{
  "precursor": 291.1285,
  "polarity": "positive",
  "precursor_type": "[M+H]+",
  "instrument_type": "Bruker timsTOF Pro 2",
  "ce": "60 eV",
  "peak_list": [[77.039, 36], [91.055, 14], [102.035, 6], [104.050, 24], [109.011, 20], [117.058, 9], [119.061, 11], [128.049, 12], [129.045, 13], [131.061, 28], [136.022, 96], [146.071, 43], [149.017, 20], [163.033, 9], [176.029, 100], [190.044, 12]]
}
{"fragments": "190.044 C9H8N3S+, 176.029 C8H6N3S+, 146.071 C8H8N3+, 129.045 C8H5N2+, 77.039 C6H5+", "diagnostic_ions": "77.039 = phenyl", "formula": "C14H18N4OS", "rdbe": "8", "groups": "amide; thioether; benzene ring", "smiles": "N(CC(C)C)C(=O)CSc1nncn1-c1ccccc1"}
